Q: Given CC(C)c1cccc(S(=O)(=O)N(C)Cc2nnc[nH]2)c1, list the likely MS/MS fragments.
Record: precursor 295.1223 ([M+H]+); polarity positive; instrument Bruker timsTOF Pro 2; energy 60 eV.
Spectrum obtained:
HIGH (> 30 %): [91.055 [C7H7+]]
MID (5–30 %): [83.048 77.039 [C6H5+] 82.040 [C3H4N3+] 104.062 [C8H8+] 103.055 [C8H7+] 117.070 [C9H9+] 115.055 70.041 [C2H4N3+] 79.055 [C6H7+]]
LOW (≤ 5 %): [119.086 [C9H11+] 65.039 93.070 111.067 [C4H7N4+]]
Collision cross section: 173.8
